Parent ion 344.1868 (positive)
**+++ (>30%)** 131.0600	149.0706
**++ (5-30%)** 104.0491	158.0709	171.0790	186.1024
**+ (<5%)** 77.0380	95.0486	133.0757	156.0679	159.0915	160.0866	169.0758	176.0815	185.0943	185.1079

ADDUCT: [M+H]+
NEUTRAL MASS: 343.1797
CANDIDATE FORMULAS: C21H21N5 (-0.5 ppm), C13H25N7O2S (+1.4 ppm), C10H26FN7O3S (-1.9 ppm), C18H27F2NOS (+4.0 ppm); 19 CHNOPSFCl formulas within 5 ppm
FORMULA: C21H21N5
FRAGMENTS: 186.1024 C11H12N3+; 131.0600 C8H7N2+; 104.0491 C7H6N+
SMILES: N#Cc1c(C)cc(C)nc1N1CC(n2c(C3CC3)nc3ccccc32)C1
INSTRUMENT: Orbitrap ID-X
COLLISION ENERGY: 60% (normalized)
